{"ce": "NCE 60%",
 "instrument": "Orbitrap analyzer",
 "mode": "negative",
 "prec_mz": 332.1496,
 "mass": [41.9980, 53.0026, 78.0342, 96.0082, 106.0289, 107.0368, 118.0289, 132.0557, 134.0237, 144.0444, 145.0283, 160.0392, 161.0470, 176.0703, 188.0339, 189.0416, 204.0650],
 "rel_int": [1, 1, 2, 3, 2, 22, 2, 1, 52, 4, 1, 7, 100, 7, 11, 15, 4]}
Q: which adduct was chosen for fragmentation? [M-H]-. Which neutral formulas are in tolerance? C18H23NO5 (-2.2 ppm), C11H20FN7O4 (+2.4 ppm), C8H25Cl2N9O (+2.9 ppm), C10H25ClFN5O4 (-3.1 ppm), C11H23N7O3S (-4.3 ppm); 16 CHNOPSFCl formulas within 5 ppm. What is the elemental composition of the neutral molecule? C18H23NO5. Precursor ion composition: C18H22NO5-. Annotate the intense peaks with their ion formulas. 189.0416 C10H7NO3-; 134.0237 C7H4NO2-; 107.0368 C6H5NO-. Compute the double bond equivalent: 8. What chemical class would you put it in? Anilides. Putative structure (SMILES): COc1ccc(NC(=O)C2CC(=O)OC23CCOC(C)(C)C3)cc1.
